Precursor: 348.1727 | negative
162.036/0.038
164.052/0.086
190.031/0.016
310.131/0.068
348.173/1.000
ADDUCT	[M-H]-
NEUTRAL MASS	349.1802
FORMULA	C18H24FN3O3
FRAGMENTS	164.052 C9H7FNO-, 162.036 C9H5FNO-
GROUPS	amide, lactam, tertiary amine, benzene ring, morpholine, aryl fluoride
SMILES	CC1(C)CN(CCNC(=O)C2CC(=O)Nc3cc(F)ccc32)CCO1
INSTRUMENT	Orbitrap ID-X
COLLISION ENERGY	NCE 20%
